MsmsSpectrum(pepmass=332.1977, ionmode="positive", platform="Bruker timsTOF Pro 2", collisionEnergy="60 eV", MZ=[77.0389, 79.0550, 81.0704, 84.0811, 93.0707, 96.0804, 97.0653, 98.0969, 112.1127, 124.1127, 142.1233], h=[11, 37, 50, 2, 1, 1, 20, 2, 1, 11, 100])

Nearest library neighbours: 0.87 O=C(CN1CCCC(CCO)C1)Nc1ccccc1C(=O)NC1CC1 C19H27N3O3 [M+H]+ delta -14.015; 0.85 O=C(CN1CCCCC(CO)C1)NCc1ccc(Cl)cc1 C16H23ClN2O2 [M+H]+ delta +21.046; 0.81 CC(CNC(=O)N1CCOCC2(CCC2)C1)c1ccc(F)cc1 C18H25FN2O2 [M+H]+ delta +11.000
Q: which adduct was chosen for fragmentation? [M+H]+
Candidate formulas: C18H25N3O3 (+2.5 ppm), C14H29F3NO2P (+4.9 ppm), C15H29N3O3S (-7.7 ppm); 24 CHNOPSFCl formulas within 10 ppm
Elemental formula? C18H25N3O3
List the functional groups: alcohol; methoxy; tertiary amine; benzene ring
Tentative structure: COc1cc(-c2noc(CN3CCCCC(CO)C3)n2)ccc1C
